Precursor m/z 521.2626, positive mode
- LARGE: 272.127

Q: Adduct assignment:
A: [2M+Na]+
Q: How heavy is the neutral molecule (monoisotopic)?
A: 249.1365
Q: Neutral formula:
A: C14H19NO3
Q: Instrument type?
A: Bruker timsTOF Pro 2
Q: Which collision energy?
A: 20 eV
Q: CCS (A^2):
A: 225.2
